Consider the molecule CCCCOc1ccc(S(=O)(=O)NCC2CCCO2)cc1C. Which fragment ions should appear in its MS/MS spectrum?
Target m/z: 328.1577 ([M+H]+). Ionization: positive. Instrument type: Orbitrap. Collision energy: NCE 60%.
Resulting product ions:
mz,intensity
79.054,100
84.080,86
57.070,62
123.044,51
56.049,43
95.049,39
107.049,27
67.054,24
121.064,21
93.069,19
91.054,18
55.054,17
125.059,15
109.064,8
77.038,8
171.010,7
181.122,6
